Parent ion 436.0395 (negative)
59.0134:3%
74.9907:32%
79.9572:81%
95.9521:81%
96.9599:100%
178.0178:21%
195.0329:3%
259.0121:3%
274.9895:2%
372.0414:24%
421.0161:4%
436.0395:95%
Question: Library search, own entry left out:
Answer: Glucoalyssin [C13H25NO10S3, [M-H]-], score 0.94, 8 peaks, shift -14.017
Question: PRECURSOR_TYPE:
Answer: [M-H]-
Question: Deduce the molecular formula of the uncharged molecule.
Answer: C12H23NO10S3
Question: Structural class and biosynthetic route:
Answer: Amino acids and Peptides / Amino acid glycosides / Glucosinolates
Question: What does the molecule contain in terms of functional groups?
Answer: alcohol, thioether
Question: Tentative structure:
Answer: [O-][S+](C)CCCCC(=NOS(=O)(=O)O)SC1OC(CO)C(O)C(O)C1O
Question: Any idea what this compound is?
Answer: Glucoraphanin
Question: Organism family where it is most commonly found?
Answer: Brassicaceae
Question: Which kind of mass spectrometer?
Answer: Orbitrap ID-X, MSn scans merged into one pseudo-MS2
Question: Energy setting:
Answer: merged NCE 20/30/40/60
